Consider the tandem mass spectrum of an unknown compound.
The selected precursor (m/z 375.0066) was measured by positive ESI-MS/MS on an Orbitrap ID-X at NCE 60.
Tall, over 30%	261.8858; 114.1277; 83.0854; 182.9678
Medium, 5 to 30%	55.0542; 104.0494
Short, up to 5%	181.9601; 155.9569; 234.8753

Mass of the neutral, [M+H]+ basis: 375.0066 - 1.0073 = 373.9993 Da
Allowing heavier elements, C14H20Br2N2 fits at 0.0 ppm (RDBE 5).
Given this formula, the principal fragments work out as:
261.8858 C7H6Br2N+, loss of C7H15N
182.9678 C7H6BrN+, loss of C7H15BrN
114.1277 C7H16N+, loss of C7H5Br2N
83.0854 C6H11+, loss of C8H10Br2N2
55.0542 C4H7+, loss of C10H14Br2N2
Rough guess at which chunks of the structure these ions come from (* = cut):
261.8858 *Cc1cc(Br)cc(Br)c1N
114.1277 *N(C)C1CCCCC1
83.0854 *C1CCCCC1
On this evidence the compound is bromhexine (C14H20Br2N2), SMILES CN(Cc1cc(Br)cc(Br)c1N)C1CCCCC1.
State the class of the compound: Phenylmethylamines
